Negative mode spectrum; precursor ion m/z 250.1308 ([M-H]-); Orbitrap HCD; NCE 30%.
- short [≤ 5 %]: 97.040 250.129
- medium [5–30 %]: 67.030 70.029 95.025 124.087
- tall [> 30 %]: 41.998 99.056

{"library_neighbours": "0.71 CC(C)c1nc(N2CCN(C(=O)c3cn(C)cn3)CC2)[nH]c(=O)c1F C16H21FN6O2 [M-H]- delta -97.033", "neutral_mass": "251.1382", "formula": "C11H17N5O2", "fragments": "124.087 C6H10N3-, 99.056 C4H7N2O-, 97.040 C4H5N2O-, 95.025 C4H3N2O-, 70.029 C3H4NO-, 67.030 C3H3N2-, 41.998 CNO-", "rdbe": "6", "groups": "lactam; urea; piperazine; pyrazole", "smiles": "CCc1nn(C)cc1NC(=O)N1CCNC(=O)C1"}
